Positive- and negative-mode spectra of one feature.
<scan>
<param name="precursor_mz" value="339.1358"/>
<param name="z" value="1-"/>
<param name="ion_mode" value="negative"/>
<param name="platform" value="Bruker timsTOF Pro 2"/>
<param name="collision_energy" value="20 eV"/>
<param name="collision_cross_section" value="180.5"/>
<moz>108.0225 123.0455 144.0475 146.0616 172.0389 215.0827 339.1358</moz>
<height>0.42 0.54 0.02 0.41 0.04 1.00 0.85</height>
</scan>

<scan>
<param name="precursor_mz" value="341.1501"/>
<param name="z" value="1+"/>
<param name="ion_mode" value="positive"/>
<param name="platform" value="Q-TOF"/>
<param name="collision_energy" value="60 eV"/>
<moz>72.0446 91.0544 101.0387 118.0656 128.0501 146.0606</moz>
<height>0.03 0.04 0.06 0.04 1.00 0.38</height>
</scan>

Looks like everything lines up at 340.1431 from 339.1358 as [M-H]-, 340.1428 from 341.1501 as [M+H]+ neutral.
Elemental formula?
C19H20N2O4
MS2 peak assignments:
from the [M-H]- precursor, 215.0827 C12H11N2O2-; 146.0616 C9H8NO-; 123.0455 C7H7O2-; 108.0225 C6H4O2-
Candidate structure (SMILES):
COc1ccc(OCCNC(=O)C2CC(=O)Nc3ccccc32)cc1
